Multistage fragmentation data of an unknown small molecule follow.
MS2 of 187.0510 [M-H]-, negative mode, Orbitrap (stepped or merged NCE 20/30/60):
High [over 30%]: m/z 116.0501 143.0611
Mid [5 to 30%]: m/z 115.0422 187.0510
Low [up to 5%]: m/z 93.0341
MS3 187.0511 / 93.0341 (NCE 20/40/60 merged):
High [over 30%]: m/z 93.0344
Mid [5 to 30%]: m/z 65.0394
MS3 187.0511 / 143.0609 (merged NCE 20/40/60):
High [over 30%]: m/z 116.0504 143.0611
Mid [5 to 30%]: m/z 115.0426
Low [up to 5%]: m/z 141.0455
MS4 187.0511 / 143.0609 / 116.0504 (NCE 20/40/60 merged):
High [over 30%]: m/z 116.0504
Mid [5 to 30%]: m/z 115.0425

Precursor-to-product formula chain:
C10H7N2O2-, minus C4H2N2O gives C6H5O-
C10H7N2O2-, minus CO2 gives C9H7N2-, minus CHN gives C8H6N-
What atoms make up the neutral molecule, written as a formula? C10H8N2O2. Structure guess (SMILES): C(=O)(O)c1ccccc1-c1cn[nH]c1. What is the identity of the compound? 2-(1H-pyrazol-4-yl)benzoic acid.
